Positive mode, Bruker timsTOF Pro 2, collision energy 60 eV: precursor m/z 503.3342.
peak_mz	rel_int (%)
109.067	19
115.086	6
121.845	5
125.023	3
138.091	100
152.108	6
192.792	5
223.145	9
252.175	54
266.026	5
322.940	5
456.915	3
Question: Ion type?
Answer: [2M+H]+
Question: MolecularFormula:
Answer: C13H21N3O2
Question: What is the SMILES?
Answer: CC1C(=O)NCCN1C(=O)C1CC12CCNCC2
